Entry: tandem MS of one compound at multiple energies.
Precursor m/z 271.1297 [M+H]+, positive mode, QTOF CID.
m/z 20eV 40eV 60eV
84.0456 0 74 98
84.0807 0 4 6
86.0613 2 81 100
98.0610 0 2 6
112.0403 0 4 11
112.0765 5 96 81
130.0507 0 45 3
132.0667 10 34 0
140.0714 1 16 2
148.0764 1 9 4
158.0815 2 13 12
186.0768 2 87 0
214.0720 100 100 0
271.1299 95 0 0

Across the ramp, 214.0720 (C9H12NO5+) is the base peak at the low end and 86.0613 (C4H8NO+) at the high end.
Fragments	214.0720 C9H12NO5+, 186.0768 C8H12NO4+, 158.0815 C7H12NO3+, 140.0714 C7H10NO2+, 132.0667 C5H10NO3+, 130.0507 C5H8NO3+, 112.0765 C6H10NO+, 112.0403 C5H6NO2+
Formula	C12H18N2O5
Name	4-(1-ethyl-5-oxopyrrolidine-3-carbonyl)morpholine-2-carboxylic acid
Smiles	CCN1CC(C(=O)N2CCOC(C(=O)O)C2)CC1=O
